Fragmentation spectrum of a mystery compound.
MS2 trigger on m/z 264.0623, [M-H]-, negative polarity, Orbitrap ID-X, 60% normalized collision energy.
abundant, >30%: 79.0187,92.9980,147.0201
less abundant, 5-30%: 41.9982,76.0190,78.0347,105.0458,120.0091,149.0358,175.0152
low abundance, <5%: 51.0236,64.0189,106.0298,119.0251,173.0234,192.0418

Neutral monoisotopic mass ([M-H]-): 264.0623 + 1.0073 = 265.0696 Da
At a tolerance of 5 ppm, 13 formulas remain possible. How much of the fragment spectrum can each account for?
C9H13F2N3O2S -0.3 ppm, 67%
C11H11N3O5 -1.1 ppm, 100%
C10H17FNO2PS -2.2 ppm, 58%
C11H17ClFNOS -2.9 ppm, 34%
C12H12FN3OS +4.0 ppm, 39%
Note: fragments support C11H11N3O5 best. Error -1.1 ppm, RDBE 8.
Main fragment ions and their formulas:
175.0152 C8H3N2O3-, loss of C3H7NO2
149.0358 C7H5N2O2-, loss of C4H5NO3
147.0201 C7H3N2O2-, loss of C4H7NO3
105.0458 C6H5N2-, loss of C5H5NO5
41.9982 CNO-, loss of C10H10N2O4; cyanate
Give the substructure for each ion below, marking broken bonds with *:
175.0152 *C(=O)c1c(C)oc2nc[nH]c(=O)c12
149.0358 *c1c(C)oc2nc[nH]c(=O)c12
147.0201 *c1c(C)oc2nc[nH]c(=O)c12
This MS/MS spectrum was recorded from Cc1oc2nc[nH]c(=O)c2c1C(=O)NC(C)C(=O)O, which has the formula C11H11N3O5.
